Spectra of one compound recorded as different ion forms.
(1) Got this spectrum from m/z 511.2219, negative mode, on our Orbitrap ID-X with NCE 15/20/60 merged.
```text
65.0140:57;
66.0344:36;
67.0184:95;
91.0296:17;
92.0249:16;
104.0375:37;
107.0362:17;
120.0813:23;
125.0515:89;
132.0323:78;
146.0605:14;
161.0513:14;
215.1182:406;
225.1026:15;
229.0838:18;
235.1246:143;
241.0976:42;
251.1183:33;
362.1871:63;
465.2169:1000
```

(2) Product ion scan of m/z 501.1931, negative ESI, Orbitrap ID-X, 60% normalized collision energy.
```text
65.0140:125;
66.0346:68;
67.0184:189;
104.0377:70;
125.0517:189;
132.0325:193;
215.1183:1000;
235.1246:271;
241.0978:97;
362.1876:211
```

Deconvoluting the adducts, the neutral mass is 466.2237 from 511.2219 as [M+HCOO]-; 466.2237 from 501.1931 as [M+Cl]-.
Q: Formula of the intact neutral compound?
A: C23H27FN8O2
Q: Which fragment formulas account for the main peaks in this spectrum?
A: from the [M+HCOO]- precursor, 465.2169 C23H26FN8O2-; 241.0976 C14H13N2O2-; 215.1182 C13H15N2O-; 125.0515 C6H6FN2-; 67.0184 C4H3O-
Q: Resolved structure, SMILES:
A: O=C(Nc1ccc(F)c(NC(=O)C2CCCCC2)c1)C1CCN(c2ccc3nnnn3n2)CC1
